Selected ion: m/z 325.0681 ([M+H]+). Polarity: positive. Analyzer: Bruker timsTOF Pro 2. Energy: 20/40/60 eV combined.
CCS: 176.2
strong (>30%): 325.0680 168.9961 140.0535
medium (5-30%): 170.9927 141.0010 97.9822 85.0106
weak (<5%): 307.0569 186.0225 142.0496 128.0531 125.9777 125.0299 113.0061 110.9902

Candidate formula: C14H16N2O3S2
Present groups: ester; amide; methoxy; thiophene; thiazole
Compound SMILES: CCc1nc(CCNC(=O)c2ccc(C(=O)OC)s2)cs1
